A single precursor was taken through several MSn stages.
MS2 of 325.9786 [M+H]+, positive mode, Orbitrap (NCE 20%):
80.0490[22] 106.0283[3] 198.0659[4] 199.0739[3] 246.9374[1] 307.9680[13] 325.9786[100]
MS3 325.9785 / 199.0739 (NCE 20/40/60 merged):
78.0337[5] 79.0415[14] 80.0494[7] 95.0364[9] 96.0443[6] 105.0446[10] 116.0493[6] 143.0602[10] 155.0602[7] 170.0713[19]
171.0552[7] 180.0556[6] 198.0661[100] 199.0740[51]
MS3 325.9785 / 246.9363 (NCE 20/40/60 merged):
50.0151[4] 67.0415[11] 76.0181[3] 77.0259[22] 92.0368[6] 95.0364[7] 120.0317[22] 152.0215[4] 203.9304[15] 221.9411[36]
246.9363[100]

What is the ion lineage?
C11H9IN3O+, minus I gives C11H9N3O+
C11H9IN3O+, minus C5H5N gives C6H4IN2O+
Q: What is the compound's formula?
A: C11H8IN3O
Q: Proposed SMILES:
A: c1(C(=O)Nc2ccc(I)cn2)cccnc1
